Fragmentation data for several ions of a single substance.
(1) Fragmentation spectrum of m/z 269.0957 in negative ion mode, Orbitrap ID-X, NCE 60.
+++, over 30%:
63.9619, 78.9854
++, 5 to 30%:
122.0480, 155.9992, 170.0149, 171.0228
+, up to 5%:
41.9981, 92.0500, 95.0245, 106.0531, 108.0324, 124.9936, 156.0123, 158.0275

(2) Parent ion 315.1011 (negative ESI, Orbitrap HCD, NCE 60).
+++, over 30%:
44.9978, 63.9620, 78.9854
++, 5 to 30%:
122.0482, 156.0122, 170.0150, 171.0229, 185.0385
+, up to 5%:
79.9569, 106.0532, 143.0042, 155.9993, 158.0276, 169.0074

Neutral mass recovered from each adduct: 270.1030 from 269.0957 as [M-H]-, 270.1029 from 315.1011 as [M+HCOO]-.
What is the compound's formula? C12H18N2O3S
Product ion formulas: from the [M-H]- precursor, 171.0228 C6H7N2O2S-; 170.0149 C6H6N2O2S-; 155.9992 C5H4N2O2S-; 78.9854 CH3O2S-; 63.9619 O2S-
Canonical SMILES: CS(=O)(=O)c1ccc(NCC2(O)CCCC2)nc1
